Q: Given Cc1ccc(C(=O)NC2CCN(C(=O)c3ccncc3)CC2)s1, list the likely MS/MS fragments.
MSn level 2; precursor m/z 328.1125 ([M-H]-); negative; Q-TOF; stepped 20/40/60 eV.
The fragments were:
big peaks (over 30%)	97.0124 [C5H5S-] 328.1132 [C17H18N3O2S-]
mid-size peaks (5 to 30%)	174.0682 [C9H8N3O-] 230.0942 [C12H12N3O2-]
Collision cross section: 186.1
